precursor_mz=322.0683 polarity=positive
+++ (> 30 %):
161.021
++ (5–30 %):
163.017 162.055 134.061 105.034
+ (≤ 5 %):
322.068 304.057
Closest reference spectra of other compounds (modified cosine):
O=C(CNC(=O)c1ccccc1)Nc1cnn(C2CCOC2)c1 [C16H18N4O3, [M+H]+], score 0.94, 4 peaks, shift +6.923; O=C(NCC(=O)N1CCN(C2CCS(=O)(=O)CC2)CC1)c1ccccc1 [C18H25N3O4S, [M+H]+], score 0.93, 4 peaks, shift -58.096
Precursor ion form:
[M+H]+
Formula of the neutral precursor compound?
C14H15N3O2S2
Assigned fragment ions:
162.055 C9H8NO2+; 161.021 C5H9N2S2+; 134.061 C8H8NO+; 105.034 C7H5O+
Resolved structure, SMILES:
c1ccccc1C(=O)NCC(=O)Nc1nc(C)c(SC)s1
Putative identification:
N-[4-methyl-5-(methylsulfanyl)-1,3-thiazol-2-yl]-2-(phenylformamido)acetamide
Instrument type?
Bruker timsTOF Pro 2
Which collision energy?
20 eV
Collision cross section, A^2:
176.6
